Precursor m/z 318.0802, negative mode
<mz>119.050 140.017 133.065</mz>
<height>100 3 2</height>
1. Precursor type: [M-H]-
2. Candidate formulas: C16H17NO4S (-1.1 ppm), C17H10FN5O (+1.7 ppm), C11H17F4NO3S (+3.0 ppm), C9H17N7O2S2 (-3.3 ppm), C9H20ClFN3O4P (+3.4 ppm); 58 CHNOPSFCl formulas within 10 ppm
3. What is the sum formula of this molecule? C16H17NO4S
4. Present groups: carboxylic acid, amide, benzene ring, thiophene
5. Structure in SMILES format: O=C(Cc1ccsc1)NC(C)c1ccc(OCC(=O)O)cc1
6. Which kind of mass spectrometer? Bruker timsTOF Pro 2
7. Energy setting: 40 eV
8. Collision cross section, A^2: 195.2
